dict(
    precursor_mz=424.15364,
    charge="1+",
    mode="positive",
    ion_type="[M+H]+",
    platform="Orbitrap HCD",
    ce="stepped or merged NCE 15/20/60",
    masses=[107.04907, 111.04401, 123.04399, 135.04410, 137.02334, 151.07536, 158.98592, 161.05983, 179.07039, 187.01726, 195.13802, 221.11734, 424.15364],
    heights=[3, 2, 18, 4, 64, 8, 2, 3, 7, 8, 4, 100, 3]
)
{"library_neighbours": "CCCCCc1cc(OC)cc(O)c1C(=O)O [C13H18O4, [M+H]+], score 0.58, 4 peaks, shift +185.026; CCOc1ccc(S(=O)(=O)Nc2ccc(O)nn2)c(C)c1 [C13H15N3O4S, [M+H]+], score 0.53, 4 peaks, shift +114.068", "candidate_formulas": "C19H25N3O6S (-0.1 ppm), C17H19F2N7O4 (-0.7 ppm), C17H25ClF3N5S (-1.8 ppm), C20H27ClN3O3P (-3.5 ppm); 87 CHNOPSFCl formulas within 5 ppm", "formula": "C19H25N3O6S", "groups": "amide, sulfonamide, benzene ring, pyrazole", "smiles": "CCCOc1ccc(C(=O)NS(=O)(=O)c2cnn3c2OCCC3)c(OCCC)c1"}
